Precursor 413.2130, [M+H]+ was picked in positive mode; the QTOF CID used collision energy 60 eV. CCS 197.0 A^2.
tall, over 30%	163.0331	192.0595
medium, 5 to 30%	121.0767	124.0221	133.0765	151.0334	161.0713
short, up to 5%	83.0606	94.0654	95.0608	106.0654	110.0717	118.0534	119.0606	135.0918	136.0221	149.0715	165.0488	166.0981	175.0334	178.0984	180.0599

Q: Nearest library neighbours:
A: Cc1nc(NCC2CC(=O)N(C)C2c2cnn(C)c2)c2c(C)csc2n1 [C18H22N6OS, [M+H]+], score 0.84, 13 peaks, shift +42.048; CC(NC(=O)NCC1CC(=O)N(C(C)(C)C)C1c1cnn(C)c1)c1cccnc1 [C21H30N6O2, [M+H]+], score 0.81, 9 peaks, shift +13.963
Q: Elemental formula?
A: C21H28N6OS
Q: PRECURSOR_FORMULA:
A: C21H29N6OS+
Q: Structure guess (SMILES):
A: Cc1nc(NCC2CC(=O)N(C(C)(C)C)C2c2cnn(C)c2)c2c(C)csc2n1
